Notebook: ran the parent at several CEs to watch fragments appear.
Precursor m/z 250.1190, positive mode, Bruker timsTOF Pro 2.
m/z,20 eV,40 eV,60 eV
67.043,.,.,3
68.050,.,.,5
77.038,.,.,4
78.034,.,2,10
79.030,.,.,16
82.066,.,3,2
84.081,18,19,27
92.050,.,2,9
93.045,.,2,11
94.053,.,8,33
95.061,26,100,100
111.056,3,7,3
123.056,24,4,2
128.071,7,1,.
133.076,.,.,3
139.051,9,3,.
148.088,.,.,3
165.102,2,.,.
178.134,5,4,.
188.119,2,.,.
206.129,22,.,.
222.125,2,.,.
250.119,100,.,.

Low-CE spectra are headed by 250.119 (C12H16N3O3+); high-CE spectra are headed by 95.061 (C5H7N2+).
How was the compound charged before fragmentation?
[M+H]+
Can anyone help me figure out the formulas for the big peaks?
206.129 C11H16N3O+; 123.056 C6H7N2O+; 95.061 C5H7N2+; 94.053 C5H6N2+; 93.045 C5H5N2+; 84.081 C5H10N+; 79.030 C4H3N2+; 78.034 C5H4N+
Which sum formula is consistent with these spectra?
C12H15N3O3
Library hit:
1-(2-methylpyrimidine-4-carbonyl)piperidine-2-carboxylic acid
Give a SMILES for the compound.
Cc1nccc(C(=O)N2CCCCC2C(=O)O)n1
